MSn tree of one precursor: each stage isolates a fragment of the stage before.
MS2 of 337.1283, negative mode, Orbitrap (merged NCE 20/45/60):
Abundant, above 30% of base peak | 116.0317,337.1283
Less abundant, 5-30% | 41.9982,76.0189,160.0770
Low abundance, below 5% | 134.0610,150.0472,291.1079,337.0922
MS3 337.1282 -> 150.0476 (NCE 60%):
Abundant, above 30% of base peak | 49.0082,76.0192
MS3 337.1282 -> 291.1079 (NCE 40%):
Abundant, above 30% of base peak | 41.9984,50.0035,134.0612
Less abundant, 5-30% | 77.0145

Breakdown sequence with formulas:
C16H16F3N4O- -(C9H11F2NO)-> C7H5FN3-
C16H16F3N4O- -(C2H3F)-> C14H13F2N4O-
Ion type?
[M-H]-
Which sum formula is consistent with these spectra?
C16H17F3N4O
Propose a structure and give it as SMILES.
Cc1cccc(C(=O)NCc2nnc3n2CCC(C(F)(F)F)C3)c1
Structure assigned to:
3-methyl-N-{[7-(trifluoromethyl)-5H,6H,7H,8H-[1,2,4]triazolo[4,3-a]pyridin-3-yl]methyl}benzamide
